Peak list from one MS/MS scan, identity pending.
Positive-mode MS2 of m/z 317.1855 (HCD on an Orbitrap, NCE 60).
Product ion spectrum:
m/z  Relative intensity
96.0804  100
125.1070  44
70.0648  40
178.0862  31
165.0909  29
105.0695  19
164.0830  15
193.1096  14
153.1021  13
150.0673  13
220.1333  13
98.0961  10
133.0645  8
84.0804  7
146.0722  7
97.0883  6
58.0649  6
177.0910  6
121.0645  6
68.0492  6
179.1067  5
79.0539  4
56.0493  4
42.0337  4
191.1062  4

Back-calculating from [M+H]+, 317.1855 - 1.0073 yields a neutral mass of 316.1782 Da.
14 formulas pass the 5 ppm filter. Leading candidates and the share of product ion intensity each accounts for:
C18H24N2O3 -1.5 ppm, 100%
C12H25N6O2P +1.8 ppm, 100%
C11H21FN8O2 +3.4 ppm, 100%
C11H24N8OS -3.7 ppm, 100%
Candidate C18H24N2O3 preferred (-1.5 ppm, RDBE 8); candidates such as C12H25N6O2P achieve the same coverage only with more heteroatom kinds.
Fragment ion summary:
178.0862 C10H12NO2+, loss of C8H13NO
165.0909 C10H13O2+, loss of C8H12N2O
164.0830 C10H12O2+, loss of C8H13N2O
125.1070 C7H13N2+, loss of C11H12O3
105.0695 C8H9+, loss of C10H16N2O3
96.0804 C6H10N+, loss of C12H15NO3
70.0648 C4H8N+, loss of C14H17NO3; pyrrolinium (proline/pyrrolidine immonium)
Annotation: COc1cc2c(cc1OC)CN(C1CCN(C3CC3)C1=O)CC2, C18H24N2O3
